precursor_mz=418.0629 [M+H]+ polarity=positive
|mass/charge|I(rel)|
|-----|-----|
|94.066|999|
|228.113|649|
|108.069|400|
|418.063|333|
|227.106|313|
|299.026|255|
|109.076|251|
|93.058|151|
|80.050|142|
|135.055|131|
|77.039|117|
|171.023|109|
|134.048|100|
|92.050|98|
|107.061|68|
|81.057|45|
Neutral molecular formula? C19H16ClN3O4S. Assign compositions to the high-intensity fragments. 228.113 C13H14N3O+, 108.069 C6H8N2+, 94.066 C6H8N+. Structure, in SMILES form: O=C(Nc1ccccc1)Nc1cccc(NS(=O)(=O)c2cccc(Cl)c2O)c1. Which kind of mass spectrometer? Bruker timsTOF Pro 2. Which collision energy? stepped 20/40/60 eV. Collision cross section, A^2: 188.2.
